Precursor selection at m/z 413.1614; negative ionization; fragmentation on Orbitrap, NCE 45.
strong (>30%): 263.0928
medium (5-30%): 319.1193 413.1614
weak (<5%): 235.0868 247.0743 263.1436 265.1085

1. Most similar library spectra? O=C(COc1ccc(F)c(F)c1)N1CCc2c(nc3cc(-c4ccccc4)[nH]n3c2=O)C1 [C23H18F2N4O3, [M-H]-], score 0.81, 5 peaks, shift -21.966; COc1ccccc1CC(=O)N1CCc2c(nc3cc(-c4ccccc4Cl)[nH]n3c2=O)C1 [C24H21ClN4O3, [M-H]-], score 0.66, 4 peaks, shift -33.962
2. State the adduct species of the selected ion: [M-H]-
3. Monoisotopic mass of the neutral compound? 414.1692
4. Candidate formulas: C17H32Cl2N2O5 (-0.4 ppm), C15H32FN4O2PS2 (-0.4 ppm), C16H32ClFN4OS2 (-0.8 ppm), C24H22N4O3 (-1.2 ppm); 70 CHNOPSFCl formulas within 5 ppm
5. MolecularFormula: C24H22N4O3
6. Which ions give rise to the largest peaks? 319.1193 C18H15N4O2-; 263.0928 C15H11N4O-
7. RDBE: 16
8. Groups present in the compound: amide; benzene ring; pyrazole; pyrimidine
9. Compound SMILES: CC(Oc1ccccc1)C(=O)N1CCc2c(nc3cc(-c4ccccc4)[nH]n3c2=O)C1
10. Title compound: 6-(2-phenoxypropanoyl)-2-phenyl-5,6,7,8-tetrahydropyrazolo[1,5-a]pyrido[3,4-d]pyrimidin-9(1H)-one
